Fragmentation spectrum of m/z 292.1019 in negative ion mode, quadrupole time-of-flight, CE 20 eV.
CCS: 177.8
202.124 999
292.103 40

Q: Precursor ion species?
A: [M-H]-
Q: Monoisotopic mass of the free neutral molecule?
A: 293.1086
Q: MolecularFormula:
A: C15H19NO3S
Q: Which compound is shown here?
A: 3-(4-tert-butylbenzoyl)-1,3-thiazolidine-4-carboxylic acid
Q: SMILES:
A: CC(C)(C)c1ccc(C(=O)N2CSCC2C(=O)O)cc1
